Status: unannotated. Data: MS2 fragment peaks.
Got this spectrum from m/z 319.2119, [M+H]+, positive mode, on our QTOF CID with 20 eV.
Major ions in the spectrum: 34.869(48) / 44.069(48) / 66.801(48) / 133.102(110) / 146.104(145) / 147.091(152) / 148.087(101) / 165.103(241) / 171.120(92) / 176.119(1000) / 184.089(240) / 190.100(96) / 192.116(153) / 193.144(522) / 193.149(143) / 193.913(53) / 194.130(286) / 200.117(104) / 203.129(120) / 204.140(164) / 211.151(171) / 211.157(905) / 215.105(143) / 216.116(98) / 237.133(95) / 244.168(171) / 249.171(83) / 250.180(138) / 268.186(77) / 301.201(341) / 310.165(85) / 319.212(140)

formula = C17H26N4O2
groups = amide; alcohol
smiles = CCc1nnc(C2CC(O)C(CNC(=O)C(C)=C3CCC3)C2)[nH]1
